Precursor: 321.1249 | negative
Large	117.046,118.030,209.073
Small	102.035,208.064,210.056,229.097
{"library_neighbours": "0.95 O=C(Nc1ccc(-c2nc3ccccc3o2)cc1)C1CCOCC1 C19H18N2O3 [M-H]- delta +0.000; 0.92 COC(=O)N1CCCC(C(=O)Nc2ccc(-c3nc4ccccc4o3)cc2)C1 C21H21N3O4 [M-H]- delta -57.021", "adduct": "[M-H]-", "candidate_formulas": "C19H18N2O3 (+1.3 ppm), C17H20F2N2S (+2.0 ppm), C7H18F4N8S (+3.3 ppm), C18H23ClO3 (-4.3 ppm), C17H15FN6 (-6.4 ppm); 48 CHNOPSFCl formulas within 10 ppm", "formula": "C19H18N2O3", "smiles": "O=C(Nc1ccc(-c2nc3ccccc3o2)cc1)C1CCCOC1", "instrument": "Bruker timsTOF Pro 2", "collision_energy": "60 eV", "ccs": "184.4"}
